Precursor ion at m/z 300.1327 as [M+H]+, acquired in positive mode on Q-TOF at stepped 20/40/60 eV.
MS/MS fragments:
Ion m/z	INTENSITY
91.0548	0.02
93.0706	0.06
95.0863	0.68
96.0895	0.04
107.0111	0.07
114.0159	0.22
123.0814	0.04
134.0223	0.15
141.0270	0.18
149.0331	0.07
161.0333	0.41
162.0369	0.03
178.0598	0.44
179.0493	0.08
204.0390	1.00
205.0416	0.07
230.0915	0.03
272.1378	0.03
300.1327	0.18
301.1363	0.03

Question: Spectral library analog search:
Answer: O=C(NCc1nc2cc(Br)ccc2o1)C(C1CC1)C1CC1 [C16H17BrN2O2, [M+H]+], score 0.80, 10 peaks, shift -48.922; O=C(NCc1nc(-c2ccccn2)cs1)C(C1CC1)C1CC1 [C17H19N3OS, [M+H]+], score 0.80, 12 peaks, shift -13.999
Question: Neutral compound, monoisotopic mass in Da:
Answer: 299.1245
Question: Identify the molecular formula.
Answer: C14H16F3N3O
Question: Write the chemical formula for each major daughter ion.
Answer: 204.0390 C7H5F3N3O+; 178.0598 C6H7F3N3+; 95.0863 C7H11+
Question: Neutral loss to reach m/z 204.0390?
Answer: C7H12
Question: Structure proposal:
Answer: O=C(NCc1nccc(C(F)(F)F)n1)C(C1CC1)C1CC1
Question: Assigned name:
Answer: 2,2-dicyclopropyl-N-{[4-(trifluoromethyl)pyrimidin-2-yl]methyl}acetamide
